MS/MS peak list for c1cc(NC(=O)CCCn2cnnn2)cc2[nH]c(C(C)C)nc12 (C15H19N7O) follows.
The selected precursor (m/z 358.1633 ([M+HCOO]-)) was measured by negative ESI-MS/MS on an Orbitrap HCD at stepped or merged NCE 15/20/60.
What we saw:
41.0140=10; 131.0480=12; 173.0948=3; 174.1028=14 C10H12N3-; 200.0820=4 C11H10N3O-; 226.0978=2 C13H12N3O-; 242.1288=6 C14H16N3O-; 284.1516=21; 312.1580=100 C15H18N7O-
